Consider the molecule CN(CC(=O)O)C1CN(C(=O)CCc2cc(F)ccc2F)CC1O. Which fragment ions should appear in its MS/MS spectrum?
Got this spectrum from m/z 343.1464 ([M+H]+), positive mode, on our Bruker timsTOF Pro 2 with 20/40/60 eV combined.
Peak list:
HIGH:
121.045,141.052 [C8H7F2+],175.108 [C7H15N2O3+],297.142 [C15H19F2N2O2+],343.147 [C16H21F2N2O4+]
MID:
68.050 [C4H6N+],86.061 [C4H8NO+],90.055 [C3H8NO2+],100.076 [C5H10NO+],101.039,102.055 [C4H8NO2+],114.055 [C5H8NO2+],127.036 [C7H5F2+],129.103 [C6H13N2O+],131.082 [C5H11N2O2+],157.098 [C7H13N2O2+],254.099 [C13H14F2NO2+]
LOW:
75.024,98.085 [C5H10N2+],129.046
Collision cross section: 169.3
